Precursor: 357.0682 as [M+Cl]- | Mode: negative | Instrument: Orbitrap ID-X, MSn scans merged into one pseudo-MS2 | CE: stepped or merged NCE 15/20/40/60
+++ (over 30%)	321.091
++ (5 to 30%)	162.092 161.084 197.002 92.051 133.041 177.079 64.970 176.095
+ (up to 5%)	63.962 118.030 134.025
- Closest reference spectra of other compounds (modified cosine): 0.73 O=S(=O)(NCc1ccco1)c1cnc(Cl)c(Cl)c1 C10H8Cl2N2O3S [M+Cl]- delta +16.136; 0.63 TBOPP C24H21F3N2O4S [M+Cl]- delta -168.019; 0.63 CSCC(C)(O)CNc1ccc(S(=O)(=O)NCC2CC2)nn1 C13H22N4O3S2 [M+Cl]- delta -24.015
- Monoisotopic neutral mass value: 322.0987
- From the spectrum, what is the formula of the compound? C15H18N2O4S
- What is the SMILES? CCCC(=O)Nc1ccc(S(=O)(=O)NCc2ccco2)cc1
- Title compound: N-(4-{[(2-furylmethyl)amino]sulfonyl}phenyl)butanamide
